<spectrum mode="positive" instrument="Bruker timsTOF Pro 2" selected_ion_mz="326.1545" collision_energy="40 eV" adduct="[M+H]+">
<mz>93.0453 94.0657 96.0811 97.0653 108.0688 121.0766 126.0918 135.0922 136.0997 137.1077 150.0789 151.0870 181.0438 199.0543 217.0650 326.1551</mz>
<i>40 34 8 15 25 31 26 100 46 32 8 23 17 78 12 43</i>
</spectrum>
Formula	C15H23N3O3S
Precursor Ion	C15H24N3O3S+
Fragments	199.0543 C8H11N2O2S+, 136.0997 C8H12N2+, 135.0922 C8H11N2+
Smiles	Cn1nc2c(c1S(=O)(=O)N1CC3COCC3(C)C1)CCCC2
